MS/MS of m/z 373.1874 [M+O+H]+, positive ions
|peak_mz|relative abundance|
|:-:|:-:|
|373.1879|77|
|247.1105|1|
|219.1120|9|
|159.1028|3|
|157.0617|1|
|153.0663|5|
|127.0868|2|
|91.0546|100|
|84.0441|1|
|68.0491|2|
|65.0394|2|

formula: C19H24N4O3
precursor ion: C19H25N4O4+
rdbe: 10
name: N'-(1-benzylpyrrolidin-3-yl)-N-methyl-N-[(5-methyl-1,2-oxazol-3-yl)methyl]ethanediamide
smiles: Cc1cc(CN(C)C(=O)C(=O)NC2CCN(Cc3ccccc3)C2)no1
instrument: Bruker timsTOF Pro 2
collision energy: stepped 20/40/60 eV
ccs: 188.1
